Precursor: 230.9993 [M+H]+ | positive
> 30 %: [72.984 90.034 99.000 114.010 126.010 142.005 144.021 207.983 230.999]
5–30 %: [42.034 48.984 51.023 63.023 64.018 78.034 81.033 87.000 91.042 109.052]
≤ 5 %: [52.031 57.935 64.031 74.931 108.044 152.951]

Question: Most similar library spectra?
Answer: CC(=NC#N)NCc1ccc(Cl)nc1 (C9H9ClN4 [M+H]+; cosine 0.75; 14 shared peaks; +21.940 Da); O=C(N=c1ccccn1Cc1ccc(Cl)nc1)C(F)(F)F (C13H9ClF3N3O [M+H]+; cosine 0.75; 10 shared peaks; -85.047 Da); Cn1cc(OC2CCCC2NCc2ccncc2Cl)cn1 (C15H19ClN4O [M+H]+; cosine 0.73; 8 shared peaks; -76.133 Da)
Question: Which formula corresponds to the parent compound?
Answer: C8H7ClN2O2S
Question: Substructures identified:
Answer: aniline nitrogen; sulfonamide; benzene ring; aryl chloride
Question: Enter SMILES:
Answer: CC1=NS(=O)(=O)c2cc(Cl)ccc2N1
Question: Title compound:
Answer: diazoxide
Question: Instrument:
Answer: Orbitrap ID-X, MSn scans merged into one pseudo-MS2
Question: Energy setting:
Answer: NCE 20/30/40/60 merged
